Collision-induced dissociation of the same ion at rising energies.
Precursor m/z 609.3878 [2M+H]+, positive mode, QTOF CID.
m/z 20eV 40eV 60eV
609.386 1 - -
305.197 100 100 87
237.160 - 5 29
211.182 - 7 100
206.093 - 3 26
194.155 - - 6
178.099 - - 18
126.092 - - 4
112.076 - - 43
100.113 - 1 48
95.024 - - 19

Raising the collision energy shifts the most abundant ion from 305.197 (C16H25N4O2+) to 211.182 (C12H23N2O+).
- Which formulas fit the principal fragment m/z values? 305.197 C16H25N4O2+, 237.160 C13H21N2O2+, 211.182 C12H23N2O+, 206.093 C10H12N3O2+, 178.099 C9H12N3O+, 112.076 C6H10NO+, 100.113 C6H14N+, 95.024 C4H3N2O+
- Which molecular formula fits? C16H24N4O2
- What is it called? 4-methyl-1-[1-(1H-pyrazole-4-carbonyl)piperidine-4-carbonyl]piperidine
- Top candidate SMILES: N1(C(=O)c2cn[nH]c2)CCC(C(=O)N2CCC(C)CC2)CC1
